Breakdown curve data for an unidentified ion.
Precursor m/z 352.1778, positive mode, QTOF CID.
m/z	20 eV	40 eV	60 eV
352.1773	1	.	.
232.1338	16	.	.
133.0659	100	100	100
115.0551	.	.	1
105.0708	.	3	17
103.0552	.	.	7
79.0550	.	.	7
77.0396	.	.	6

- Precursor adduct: [M+H]+
- Major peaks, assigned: 232.1338 C14H18NO2+; 133.0659 C9H9O+; 105.0708 C8H9+
- Molecular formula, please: C19H21N5O2
- Annotated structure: c1cc2c(cc1CN1CC(OC)CC1c1nnc3cnccn13)CCO2
